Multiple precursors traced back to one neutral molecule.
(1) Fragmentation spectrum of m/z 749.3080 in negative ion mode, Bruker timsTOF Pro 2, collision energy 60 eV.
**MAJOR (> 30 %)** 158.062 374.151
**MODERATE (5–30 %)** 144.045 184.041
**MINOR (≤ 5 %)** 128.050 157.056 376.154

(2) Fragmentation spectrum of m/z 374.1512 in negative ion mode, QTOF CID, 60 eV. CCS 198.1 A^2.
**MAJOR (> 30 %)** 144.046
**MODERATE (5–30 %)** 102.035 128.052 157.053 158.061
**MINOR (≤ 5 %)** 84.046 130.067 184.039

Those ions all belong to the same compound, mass 375.1576 from 749.3080 as [2M-H]-, 375.1585 from 374.1512 as [M-H]-.
{"formula": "C22H21N3O3", "fragments": "from the [M-H]- precursor, 158.061 C10H8NO-; 157.053 C10H7NO-; 144.046 C9H6NO-; 128.052 C9H6N-; 102.035 C7H4N-", "smiles": "O=C(Cn1ccc(=O)c2ccccc21)Nc1cccc(CN2CCCC2=O)c1"}
